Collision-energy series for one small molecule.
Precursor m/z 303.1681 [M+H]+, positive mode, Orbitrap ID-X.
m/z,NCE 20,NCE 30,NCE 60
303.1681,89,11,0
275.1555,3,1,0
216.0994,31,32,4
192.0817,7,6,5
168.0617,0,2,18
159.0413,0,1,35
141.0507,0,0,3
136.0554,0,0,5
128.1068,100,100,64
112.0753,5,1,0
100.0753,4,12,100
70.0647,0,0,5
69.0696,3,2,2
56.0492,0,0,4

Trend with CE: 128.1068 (C7H14NO+) dominant early, 100.0753 (C5H10NO+) dominant late.
Composition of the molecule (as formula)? C15H21F3N2O
Candidate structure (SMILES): FC(F)(F)c1ccccc1CNCCCN1CCOCC1
